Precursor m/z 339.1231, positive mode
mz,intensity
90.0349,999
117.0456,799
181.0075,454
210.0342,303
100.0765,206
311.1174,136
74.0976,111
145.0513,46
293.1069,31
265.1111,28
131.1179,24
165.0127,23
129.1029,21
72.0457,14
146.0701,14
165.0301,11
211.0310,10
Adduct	[M+H]+
Neutral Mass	338.1161
Formula	C13H18N6O3S
Fragments	145.0513 C7H5N4+, 100.0765 C5H10NO+, 74.0976 C4H12N+
Smiles	O=S(=O)(NCC(=O)N(CC)CC)c1cccc(-n2cnnn2)c1
Instrument	Bruker timsTOF Pro 2
Collision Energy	stepped 20/40/60 eV
Ccs	248.0
